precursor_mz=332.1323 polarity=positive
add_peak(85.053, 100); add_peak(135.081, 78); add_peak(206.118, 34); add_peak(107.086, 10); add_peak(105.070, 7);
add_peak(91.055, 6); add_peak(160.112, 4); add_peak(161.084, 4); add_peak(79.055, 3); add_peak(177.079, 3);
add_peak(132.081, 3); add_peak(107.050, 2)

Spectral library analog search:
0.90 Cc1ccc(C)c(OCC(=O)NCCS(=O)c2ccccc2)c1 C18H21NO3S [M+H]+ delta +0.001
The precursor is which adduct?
[M+H]+
Determine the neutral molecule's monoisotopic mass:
331.1242
Formula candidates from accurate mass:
C18H21NO3S (+2.4 ppm), C9H22ClN5O6 (-2.5 ppm), C9H26N5O2PS2 (-4.6 ppm), C14H21NO8 (-5.1 ppm), C14H25Cl2F2NO (-9.4 ppm); 54 CHNOPSFCl formulas within 10 ppm
Formula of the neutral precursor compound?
C18H21NO3S
Assign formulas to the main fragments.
206.118 C12H16NO2+; 161.084 C10H11NO+; 160.112 C11H14N+; 135.081 C9H11O+; 107.086 C8H11+; 105.070 C8H9+; 91.055 C7H7+; 85.053 C4H7NO+
What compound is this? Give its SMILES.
CCc1ccc(OCC(=O)NCCS(=O)c2ccccc2)cc1
Which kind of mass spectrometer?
Bruker timsTOF Pro 2
CE:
40 eV
Collision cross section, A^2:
183.4
